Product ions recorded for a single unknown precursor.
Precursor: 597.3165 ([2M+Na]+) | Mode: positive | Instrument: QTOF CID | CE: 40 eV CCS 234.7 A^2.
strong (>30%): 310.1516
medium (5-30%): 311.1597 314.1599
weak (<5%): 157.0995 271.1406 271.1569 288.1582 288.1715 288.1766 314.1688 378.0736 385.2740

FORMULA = C16H21N3O2
SMILES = NC(Cc1c[nH]c2ccccc12)C(=O)N1CCCC(O)C1
